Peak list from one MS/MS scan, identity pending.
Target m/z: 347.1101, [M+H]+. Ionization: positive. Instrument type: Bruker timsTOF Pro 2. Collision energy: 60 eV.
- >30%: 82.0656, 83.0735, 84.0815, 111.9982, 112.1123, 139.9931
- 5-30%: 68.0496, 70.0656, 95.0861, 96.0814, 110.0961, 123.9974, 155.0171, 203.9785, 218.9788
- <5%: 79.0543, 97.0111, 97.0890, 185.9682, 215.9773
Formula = C14H22N2O4S2
Smiles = s1cc(C)c(S(=O)(=O)NC(C)C2CCCNC2)c1C(=O)OC
Name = methyl 4-methyl-3-{[1-(piperidin-3-yl)ethyl]sulfamoyl}thiophene-2-carboxylate
